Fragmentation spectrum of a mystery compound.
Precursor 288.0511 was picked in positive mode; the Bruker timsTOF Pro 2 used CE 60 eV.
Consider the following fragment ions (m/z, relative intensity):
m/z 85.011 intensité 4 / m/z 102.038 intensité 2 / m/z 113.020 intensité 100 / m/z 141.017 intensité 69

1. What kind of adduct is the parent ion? [M+H]+
2. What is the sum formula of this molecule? C12H11F2NO3S
3. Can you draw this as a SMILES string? C(=O)(NC1(C(=O)O)CCSC1)c1cc(F)ccc1F
